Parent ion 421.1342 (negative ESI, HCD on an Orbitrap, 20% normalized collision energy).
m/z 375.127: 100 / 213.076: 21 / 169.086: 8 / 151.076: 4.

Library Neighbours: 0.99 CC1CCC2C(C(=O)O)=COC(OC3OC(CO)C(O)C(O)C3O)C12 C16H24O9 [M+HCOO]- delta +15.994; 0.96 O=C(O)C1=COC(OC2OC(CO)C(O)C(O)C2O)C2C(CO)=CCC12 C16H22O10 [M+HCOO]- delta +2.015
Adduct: [M+HCOO]-
Formula: C16H24O10
Fragments: 375.127 C16H23O10-, 213.076 C10H13O5-, 169.086 C9H13O3-, 151.076 C9H11O2-
Neutral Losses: CH2O2 (formic acid from the adduct) to 375.127
Class: Terpene glycosides
Np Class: Terpenoids > Monoterpenoids
Smiles: CC1(O)CCC2C(C(=O)O)=COC(OC3OC(CO)C(O)C(O)C3O)C21
Name: Mussaenosidic acid
Reported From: Cistanche tubulosa, Cistanche phelypaea, Utricularia australis and others
